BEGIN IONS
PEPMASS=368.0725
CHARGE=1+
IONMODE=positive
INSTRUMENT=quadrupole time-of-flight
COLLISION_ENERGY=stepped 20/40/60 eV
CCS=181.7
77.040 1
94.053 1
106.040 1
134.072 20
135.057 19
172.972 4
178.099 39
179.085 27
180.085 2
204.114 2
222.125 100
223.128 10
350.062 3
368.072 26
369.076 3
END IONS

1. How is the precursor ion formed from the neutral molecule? [M+H]+
2. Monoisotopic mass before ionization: 367.0644
3. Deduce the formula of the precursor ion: C14H19BrN5O2+
4. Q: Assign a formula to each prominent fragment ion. 350.062 C14H17BrN5O+; 222.125 C11H16N3O2+; 178.099 C9H12N3O+; 172.972 C5H6BrN2+; 135.057 C7H7N2O+; 134.072 C7H8N3+
5. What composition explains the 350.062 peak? C14H17BrN5O+
6. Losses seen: H2O (water) to 350.062
7. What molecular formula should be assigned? C14H18BrN5O2
8. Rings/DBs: 8
9. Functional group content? amide, pyrazole, aryl bromide
10. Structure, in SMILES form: O=C(NCCn1cc(Br)cn1)c1n[nH]c2c1CC(C)OC2C
